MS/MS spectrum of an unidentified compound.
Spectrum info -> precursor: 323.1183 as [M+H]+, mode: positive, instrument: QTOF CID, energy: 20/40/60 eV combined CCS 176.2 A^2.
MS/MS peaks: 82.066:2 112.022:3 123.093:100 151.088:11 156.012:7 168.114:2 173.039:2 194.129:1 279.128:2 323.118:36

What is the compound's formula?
C14H18N4O3S
Structure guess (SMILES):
C(=O)(Cc1c(C)nn(C)c1C)NC(C)c1ncc(C(=O)O)s1
